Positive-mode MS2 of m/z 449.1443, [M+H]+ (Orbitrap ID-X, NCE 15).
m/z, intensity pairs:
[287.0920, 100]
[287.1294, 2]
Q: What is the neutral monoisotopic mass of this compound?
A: 448.1369
Q: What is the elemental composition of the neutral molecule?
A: C22H24O10
Q: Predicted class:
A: Flavonoid glycosides
Q: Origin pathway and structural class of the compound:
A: Shikimates and Phenylpropanoids; Flavonoids; Flavanones
Q: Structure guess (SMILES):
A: COc1ccc(C2CC(=O)c3c(O)cc(OC4OC(CO)C(O)C(O)C4O)cc3O2)cc1
Q: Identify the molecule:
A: Isosakuranin
Q: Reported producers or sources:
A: Prunus verecunda, Prunus leveilleana, Prunus serrulata, Prunus cerasoides
